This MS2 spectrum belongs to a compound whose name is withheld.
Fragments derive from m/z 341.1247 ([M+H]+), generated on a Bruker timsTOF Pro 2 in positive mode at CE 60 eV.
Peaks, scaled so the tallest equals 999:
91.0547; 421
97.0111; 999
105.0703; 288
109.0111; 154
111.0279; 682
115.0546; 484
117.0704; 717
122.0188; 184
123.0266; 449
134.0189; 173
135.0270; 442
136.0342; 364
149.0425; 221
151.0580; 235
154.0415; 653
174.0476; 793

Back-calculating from [M+H]+, 341.1247 - 1.0073 yields a neutral mass of 340.1174 Da.
formula_candidates=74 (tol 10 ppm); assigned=C15H18F2N4OS; error=+1.4 ppm; rdbe=8
Identify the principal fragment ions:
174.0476 C6H6F2N3O+, loss of C9H13NS
154.0415 C6H5FN3O+, loss of C9H14FNS
151.0580 C9H11S+, loss of C6H8F2N4O
149.0425 C9H9S+, loss of C6H10F2N4O
123.0266 C7H7S+, loss of C8H12F2N4O
109.0111 C6H5S+, loss of C9H14F2N4O
97.0111 C5H5S+, loss of C10H14F2N4O
Likely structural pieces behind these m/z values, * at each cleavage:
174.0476 *C(=O)Nc1ccn(CC(F)F)n1
151.0580 *CCc1sccc1C(*)CC
149.0425 *CCc1sccc1C(*)CC
123.0266 *c1sccc1C(*)CC
Structure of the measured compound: N-[1-(2,2-difluoroethyl)-1H-pyrazol-3-yl]-4-ethyl-4H,5H,6H,7H-thieno[3,2-c]pyridine-5-carboxamide, C15H18F2N4OS, CCC1c2ccsc2CCN1C(=O)Nc1ccn(CC(F)F)n1.
